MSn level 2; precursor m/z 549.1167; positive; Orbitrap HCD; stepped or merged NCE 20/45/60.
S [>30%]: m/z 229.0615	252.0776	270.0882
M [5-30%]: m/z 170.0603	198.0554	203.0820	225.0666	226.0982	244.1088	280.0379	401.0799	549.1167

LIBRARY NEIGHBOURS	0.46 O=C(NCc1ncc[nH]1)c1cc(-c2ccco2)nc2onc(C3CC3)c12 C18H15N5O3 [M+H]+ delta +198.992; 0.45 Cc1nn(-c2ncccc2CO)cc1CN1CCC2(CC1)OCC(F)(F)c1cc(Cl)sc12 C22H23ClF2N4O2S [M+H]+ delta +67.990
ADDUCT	[M+H]+
FORMULA	C23H16F8N4O3
RDBE	14
GROUPS	amide, urea, benzene ring, pyridine, trifluoromethyl, aryl fluoride
NAME	APS6-45
SMILES	CNC(=O)c1cc(Oc2ccc(NC(=O)Nc3cc(C(F)(C(F)(F)F)C(F)(F)F)ccc3F)cc2)ccn1
